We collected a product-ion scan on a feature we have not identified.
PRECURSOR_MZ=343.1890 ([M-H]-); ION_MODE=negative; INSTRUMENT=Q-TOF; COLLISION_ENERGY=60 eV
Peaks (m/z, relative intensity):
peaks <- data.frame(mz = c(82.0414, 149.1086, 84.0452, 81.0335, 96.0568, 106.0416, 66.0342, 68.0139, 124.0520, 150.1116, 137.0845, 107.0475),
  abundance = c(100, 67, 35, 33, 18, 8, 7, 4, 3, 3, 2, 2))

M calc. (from [M-H]-): 343.1890 + 1.0073 = 344.1963 Da
Of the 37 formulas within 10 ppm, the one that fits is C17H24N6O2 (+0.6 ppm, RDBE 9).
Interpretation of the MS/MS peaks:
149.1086 C9H13N2-, loss of C8H10N4O2
106.0416 C5H4N3-, loss of C12H19N3O2
96.0568 C4H6N3-, loss of C13H17N3O2
84.0452 C4H6NO-, loss of C13H17N5O
82.0414 C3H4N3-, loss of C14H19N3O2
68.0139 C3H2NO-, loss of C14H21N5O
66.0342 C4H4N-, loss of C13H19N5O2
Structural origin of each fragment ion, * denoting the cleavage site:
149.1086 *Nc1ccc(C(C)(C)C)nc1
106.0416 *CC(*)c1nncn1C
96.0568 *C(*)c1nncn1C
84.0452 *C1CN(*)CCO1
Answer: N-(6-tert-butylpyridin-3-yl)-2-(4-methyl-4H-1,2,4-triazol-3-yl)morpholine-4-carboxamide; C17H24N6O2; Cn1cnnc1C1CN(C(=O)Nc2ccc(C(C)(C)C)nc2)CCO1
